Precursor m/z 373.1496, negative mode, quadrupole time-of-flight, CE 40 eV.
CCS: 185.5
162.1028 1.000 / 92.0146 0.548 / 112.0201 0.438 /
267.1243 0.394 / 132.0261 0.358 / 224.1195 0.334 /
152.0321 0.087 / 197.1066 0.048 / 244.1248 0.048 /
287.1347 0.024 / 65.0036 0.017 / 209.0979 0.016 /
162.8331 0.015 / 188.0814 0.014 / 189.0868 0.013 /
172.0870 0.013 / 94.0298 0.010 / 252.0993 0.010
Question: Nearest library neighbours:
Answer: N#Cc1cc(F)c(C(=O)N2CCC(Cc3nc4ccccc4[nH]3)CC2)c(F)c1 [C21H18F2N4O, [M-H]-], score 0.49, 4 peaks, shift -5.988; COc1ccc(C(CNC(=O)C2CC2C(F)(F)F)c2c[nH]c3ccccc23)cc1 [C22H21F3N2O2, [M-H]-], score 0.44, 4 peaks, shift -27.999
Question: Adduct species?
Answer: [M+HCOO]-
Question: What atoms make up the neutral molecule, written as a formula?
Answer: C15H19F3N4O
Question: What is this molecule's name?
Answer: (3S,4S)-1-(2-methyl-5,6,7,8-tetrahydroquinazolin-4-yl)-4-(trifluoromethyl)pyrrolidine-3-carboxamide
Question: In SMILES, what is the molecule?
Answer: Cc1nc2c(c(N3CC(C(N)=O)C(C(F)(F)F)C3)n1)CCCC2
